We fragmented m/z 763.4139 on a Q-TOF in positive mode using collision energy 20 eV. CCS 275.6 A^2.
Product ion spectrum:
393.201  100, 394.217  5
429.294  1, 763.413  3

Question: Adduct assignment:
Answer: [2M+Na]+
Question: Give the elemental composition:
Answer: C19H26N6O2
Question: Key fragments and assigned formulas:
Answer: 393.201 C19H26N6NaO2+
